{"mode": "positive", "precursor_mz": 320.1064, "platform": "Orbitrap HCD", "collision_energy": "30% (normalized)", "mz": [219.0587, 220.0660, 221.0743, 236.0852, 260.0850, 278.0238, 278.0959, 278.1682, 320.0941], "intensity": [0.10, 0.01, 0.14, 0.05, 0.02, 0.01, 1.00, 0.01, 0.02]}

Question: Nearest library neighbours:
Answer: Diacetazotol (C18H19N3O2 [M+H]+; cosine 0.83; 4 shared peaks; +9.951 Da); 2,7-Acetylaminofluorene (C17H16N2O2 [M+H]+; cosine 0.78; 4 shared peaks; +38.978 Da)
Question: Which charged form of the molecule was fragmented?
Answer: [M+H]+
Question: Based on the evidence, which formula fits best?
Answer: C15H17N3O3S
Question: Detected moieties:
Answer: amide; imide; thiophene; pyrimidine
Question: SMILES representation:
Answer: CC(=O)N(C(C)=O)n1c(C)nc2sc3c(c2c1=O)CCCC3
